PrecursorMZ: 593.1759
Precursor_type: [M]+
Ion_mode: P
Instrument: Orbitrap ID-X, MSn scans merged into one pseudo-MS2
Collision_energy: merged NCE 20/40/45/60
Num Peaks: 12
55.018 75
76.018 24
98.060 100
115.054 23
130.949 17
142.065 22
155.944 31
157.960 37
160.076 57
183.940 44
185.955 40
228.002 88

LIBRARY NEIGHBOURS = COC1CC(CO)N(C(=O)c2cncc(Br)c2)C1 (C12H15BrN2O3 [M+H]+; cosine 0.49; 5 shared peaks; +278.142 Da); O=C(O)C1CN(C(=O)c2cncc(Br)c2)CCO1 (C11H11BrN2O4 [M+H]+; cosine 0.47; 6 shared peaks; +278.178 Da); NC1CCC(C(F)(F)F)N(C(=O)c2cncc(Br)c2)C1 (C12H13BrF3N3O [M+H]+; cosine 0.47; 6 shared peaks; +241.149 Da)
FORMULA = C30H34BrN4O4+
FRAGMENTS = 228.002 C9H11BrNO+; 183.940 C6H3BrNO+; 160.076 C10H10NO+; 98.060 C5H8NO+; 55.018 C3H3O+
SMILES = CCC[n+]1cc(Br)cc(C(=O)N(CCC(=O)NCCOC(=O)N2CCc3ccccc3C2)c2ccccc2)c1
